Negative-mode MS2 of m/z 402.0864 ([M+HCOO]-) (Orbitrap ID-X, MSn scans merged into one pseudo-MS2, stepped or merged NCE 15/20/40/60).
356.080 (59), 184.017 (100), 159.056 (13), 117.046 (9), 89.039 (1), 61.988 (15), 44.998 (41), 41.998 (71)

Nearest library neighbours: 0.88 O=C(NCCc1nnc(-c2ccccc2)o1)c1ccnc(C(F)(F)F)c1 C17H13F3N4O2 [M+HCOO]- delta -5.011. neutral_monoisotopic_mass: 357.0880. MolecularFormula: C18H16ClN3O3. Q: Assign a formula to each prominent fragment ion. 356.080 C18H15ClN3O3-, 184.017 C8H7ClNO2-, 159.056 C9H7N2O-, 117.046 C7H5N2-, 41.998 CNO-. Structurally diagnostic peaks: 41.998 = cyanate. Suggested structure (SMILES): COc1cc(Cl)cc(C(=O)NCCc2nnc(-c3ccccc3)o2)c1.
